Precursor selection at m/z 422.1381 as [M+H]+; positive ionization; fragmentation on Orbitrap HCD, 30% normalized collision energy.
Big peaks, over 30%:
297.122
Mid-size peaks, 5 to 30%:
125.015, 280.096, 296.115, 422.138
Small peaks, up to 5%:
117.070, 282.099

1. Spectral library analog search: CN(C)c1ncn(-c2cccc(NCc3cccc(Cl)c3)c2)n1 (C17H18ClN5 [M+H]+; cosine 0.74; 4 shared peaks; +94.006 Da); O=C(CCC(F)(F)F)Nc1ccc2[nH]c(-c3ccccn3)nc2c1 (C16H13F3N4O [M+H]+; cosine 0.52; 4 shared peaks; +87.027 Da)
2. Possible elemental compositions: C22H20ClN5O2 (+0.6 ppm), C11H27N5O8S2 (+1.7 ppm), C11H23Cl2F2N9O2 (-2.8 ppm); 90 CHNOPSFCl formulas within 5 ppm
3. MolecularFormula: C22H20ClN5O2
4. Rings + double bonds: 15
5. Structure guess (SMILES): Cn1c(=O)[nH]c(=O)c2c1nc(N1CCc3ccccc3C1)n2Cc1ccccc1Cl
